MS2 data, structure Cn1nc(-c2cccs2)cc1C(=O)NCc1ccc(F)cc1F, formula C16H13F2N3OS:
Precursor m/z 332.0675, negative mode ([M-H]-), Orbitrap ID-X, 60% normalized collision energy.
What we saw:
# m/z	Intensität [%]	Zuordnung
41.998	5	CNO-
52.019	4
54.034	100
56.980	14
82.995	6	C4H3S-
107.991	82
113.020	8	C6H3F2-
120.025	12	C7H3FN-
128.013	3	C8H2NO-
138.035	4
148.020	2
149.017	2	C7H5N2S-
163.033	2	C8H7N2S-
255.039	3
